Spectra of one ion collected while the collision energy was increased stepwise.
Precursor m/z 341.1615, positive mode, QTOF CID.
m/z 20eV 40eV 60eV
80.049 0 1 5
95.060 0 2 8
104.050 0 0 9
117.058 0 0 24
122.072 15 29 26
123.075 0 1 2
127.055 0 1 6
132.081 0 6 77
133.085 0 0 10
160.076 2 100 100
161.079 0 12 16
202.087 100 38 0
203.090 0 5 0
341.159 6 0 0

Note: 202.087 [C12H12NO2+] is the top peak at low CE, replaced by 160.076 [C10H10NO+] once the energy is high.
Adduct: [M+H]+
Formula: C18H20N4O3
Smiles: CC(=O)N1CCCc2cc(C(=O)OCCNc3ncccn3)ccc21
